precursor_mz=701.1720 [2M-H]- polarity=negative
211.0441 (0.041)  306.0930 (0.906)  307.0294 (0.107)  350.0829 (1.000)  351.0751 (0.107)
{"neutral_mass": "351.0889", "formula": "C15H17N3O5S", "instrument": "Bruker timsTOF Pro 2", "collision_energy": "20/40/60 eV combined", "ccs": "243.8"}
